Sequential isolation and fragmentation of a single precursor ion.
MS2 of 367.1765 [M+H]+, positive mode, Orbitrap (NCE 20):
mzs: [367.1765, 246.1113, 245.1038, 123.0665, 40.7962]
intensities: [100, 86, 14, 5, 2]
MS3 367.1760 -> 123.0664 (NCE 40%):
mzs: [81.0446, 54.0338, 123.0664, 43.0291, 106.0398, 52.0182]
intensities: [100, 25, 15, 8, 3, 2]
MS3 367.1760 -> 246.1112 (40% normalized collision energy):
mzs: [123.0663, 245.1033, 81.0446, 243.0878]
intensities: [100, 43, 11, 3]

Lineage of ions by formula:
C20H23N4O3+ -(C15H16O3)-> C5H7N4+
C20H23N4O3+ -(C8H9O)-> C12H14N4O2+
Q: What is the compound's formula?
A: C20H22N4O3
Q: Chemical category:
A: Anisoles
Q: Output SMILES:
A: n1cc(Cc2ccc(OCc3ccc(OC)cc3)c(OC)c2)c(N)nc1N
